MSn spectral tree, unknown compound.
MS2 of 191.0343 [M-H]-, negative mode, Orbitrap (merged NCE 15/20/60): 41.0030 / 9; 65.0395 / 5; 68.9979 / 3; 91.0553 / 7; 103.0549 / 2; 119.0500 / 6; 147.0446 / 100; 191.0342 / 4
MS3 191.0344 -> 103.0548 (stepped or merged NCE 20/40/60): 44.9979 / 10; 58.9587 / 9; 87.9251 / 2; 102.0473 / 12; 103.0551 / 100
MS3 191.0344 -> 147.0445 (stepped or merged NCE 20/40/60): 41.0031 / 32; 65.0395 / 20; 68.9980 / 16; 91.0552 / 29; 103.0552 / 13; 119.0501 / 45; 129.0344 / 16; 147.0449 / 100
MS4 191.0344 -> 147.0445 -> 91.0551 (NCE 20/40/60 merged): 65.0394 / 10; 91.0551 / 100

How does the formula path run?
C10H7O4- -(C2O4)-> C8H7-
C10H7O4- -(CO2)-> C9H7O2- -(C2O2)-> C7H7-
Empirical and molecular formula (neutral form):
C10H8O4
Any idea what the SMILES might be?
O1CC(C(=O)O)=Cc2cccc(O)c21
